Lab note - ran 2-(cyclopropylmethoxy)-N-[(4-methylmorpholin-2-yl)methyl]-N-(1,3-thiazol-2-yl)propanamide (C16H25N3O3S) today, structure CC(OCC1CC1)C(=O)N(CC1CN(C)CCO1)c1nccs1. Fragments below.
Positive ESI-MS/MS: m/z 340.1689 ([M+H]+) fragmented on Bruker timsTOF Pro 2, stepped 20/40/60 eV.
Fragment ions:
m/z | 112.0765 | 114.0922 | 139.0337 | 169.0442 | 214.1018 | 268.1381 | 286.1228 | 340.1691
height | 25 | 15 | 14 | 8 | 73 | 68 | 16 | 100
